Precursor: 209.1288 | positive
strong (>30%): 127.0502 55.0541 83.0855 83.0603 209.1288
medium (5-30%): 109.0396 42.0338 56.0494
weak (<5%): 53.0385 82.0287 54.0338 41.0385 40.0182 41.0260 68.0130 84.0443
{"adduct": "[M+H]+", "neutral_mass": "208.1212", "formula": "C11H16N2O2", "fragments": "127.0502 C5H7N2O2+; 83.0855 C6H11+; 55.0541 C4H7+", "name": "1-cyclohexyl-5-methyl-1H-pyrazole-4-carboxylic acid", "smiles": "Cc1c(C(=O)O)cnn1C1CCCCC1", "instrument": "Orbitrap ID-X, MSn scans merged into one pseudo-MS2", "collision_energy": "NCE 20/30/40/60 merged"}
